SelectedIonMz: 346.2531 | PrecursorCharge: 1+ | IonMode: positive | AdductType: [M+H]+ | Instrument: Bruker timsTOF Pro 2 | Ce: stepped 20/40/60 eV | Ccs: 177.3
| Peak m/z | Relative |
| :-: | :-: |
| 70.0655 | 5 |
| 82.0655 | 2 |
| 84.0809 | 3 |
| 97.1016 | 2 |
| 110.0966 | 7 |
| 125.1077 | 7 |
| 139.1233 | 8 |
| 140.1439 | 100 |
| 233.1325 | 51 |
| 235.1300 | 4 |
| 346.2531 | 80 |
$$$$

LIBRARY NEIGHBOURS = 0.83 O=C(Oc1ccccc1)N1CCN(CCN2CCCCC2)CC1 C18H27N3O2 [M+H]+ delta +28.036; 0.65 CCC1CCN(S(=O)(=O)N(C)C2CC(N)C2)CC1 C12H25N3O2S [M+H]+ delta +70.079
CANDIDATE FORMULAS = C15H29F2N7 (+1.7 ppm), C17H35N3O2S (+2.4 ppm), C19H33F2NO2 (-6.1 ppm); 12 CHNOPSFCl formulas within 10 ppm
FORMULA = C17H35N3O2S
FRAGMENTS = 233.1325 C10H21N2O2S+; 140.1439 C9H18N+; 139.1233 C8H15N2+; 125.1077 C7H13N2+; 110.0966 C7H12N+; 84.0809 C5H10N+; 70.0655 C4H8N+
DIAGNOSTIC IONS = 84.0809 = tetrahydropyridinium (piperidine type)
RDBE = 2
GROUPS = tertiary amine; sulfonamide; piperidine
SMILES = CCS(=O)(=O)N(C)C1CCN(CCN2CC(C)CC(C)C2)CC1
